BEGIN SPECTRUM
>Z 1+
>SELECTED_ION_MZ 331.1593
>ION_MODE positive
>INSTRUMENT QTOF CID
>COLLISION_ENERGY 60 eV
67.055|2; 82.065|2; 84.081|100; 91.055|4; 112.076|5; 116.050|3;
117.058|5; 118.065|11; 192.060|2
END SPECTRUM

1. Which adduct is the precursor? [M+H]+
2. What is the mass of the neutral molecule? 330.1514
3. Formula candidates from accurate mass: C17H22N4OS (+1.8 ppm), C12H22F4N4S (+5.7 ppm), C12H28FN2O3PS (-6.7 ppm), C13H24F2O7 (+9.1 ppm); 46 CHNOPSFCl formulas within 10 ppm
4. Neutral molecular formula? C17H22N4OS
5. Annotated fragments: 112.076 C6H10NO+, 91.055 C7H7+, 84.081 C5H10N+
6. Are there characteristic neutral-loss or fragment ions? 84.081 = tetrahydropyridinium (piperidine type)
7. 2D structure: CCn1c(SCN2CCCCC2=O)nnc1-c1ccccc1C
